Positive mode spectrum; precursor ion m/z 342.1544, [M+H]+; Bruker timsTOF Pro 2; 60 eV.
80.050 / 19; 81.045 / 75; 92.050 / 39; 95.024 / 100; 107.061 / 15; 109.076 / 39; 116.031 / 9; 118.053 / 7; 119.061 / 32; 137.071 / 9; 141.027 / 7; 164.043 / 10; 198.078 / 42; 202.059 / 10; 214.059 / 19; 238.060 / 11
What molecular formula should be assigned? C15H18F3N5O. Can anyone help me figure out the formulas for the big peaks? 214.059 C9H7F3N3+, 202.059 C8H7F3N3+, 198.078 C10H8N5+, 119.061 C7H7N2+, 109.076 C6H9N2+, 107.061 C6H7N2+, 95.024 C4H3N2O+, 92.050 C6H6N+. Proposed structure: CC(C)n1nccc1C1OCCC1Nc1ccc(C(F)(F)F)nn1.
